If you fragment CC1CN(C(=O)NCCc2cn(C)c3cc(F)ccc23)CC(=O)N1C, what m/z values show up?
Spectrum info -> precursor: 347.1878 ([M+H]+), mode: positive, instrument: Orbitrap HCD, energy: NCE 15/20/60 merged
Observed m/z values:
# over 30%
129.1022, 161.0636, 176.0871
# 5 to 30%
58.0652, 72.0808, 101.1073, 127.0866, 219.0930, 347.1870
# up to 5%
42.0340, 70.0652, 100.0758, 109.0449, 135.0606
